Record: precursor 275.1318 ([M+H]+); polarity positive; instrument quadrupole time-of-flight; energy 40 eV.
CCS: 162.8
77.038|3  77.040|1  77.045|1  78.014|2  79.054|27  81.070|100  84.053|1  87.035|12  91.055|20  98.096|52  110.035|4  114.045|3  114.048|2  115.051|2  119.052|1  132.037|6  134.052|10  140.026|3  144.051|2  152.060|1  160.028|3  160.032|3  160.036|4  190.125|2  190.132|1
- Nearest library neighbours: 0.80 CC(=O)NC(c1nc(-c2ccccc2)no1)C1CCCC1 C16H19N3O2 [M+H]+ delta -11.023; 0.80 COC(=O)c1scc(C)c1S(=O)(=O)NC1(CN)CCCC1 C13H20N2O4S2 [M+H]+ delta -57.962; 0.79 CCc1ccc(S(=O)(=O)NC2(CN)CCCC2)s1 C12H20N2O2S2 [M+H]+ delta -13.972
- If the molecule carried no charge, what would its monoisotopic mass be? 274.1241
- What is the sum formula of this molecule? C11H16F2N4O2
- Label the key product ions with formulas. 134.052 C4H6F2N3+; 132.037 C4H4F2N3+; 98.096 C6H12N+; 81.070 C6H9+; 79.054 C6H7+
- Calc. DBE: 5
- Resolved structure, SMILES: O=C(NCC1CCCC1O)Nc1cnn(C(F)F)c1
- Which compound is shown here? 1-[1-(difluoromethyl)-1H-pyrazol-4-yl]-3-{[(1R,2S)-2-hydroxycyclopentyl]methyl}urea
